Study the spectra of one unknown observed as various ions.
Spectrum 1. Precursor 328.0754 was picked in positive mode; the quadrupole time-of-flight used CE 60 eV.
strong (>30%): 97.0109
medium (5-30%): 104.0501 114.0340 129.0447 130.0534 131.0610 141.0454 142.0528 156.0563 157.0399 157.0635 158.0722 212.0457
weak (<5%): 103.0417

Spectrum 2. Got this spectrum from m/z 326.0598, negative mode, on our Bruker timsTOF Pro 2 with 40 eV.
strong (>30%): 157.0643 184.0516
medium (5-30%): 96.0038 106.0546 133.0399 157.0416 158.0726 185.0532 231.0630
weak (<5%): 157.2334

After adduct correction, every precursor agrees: 327.0681 from 328.0754 as [M+H]+; 327.0671 from 326.0598 as [M-H]-.
Which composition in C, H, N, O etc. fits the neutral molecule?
C16H13N3O3S
Interpreted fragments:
from the [M+H]+ precursor, 212.0457 C11H6N3O2+, 156.0563 C9H6N3+, 141.0454 C9H5N2+, 114.0340 C8H4N+, 97.0109 C5H5S+
Structure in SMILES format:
O=C(Cc1cccs1)Nc1ccc(-n2ccc(C(=O)O)n2)cc1
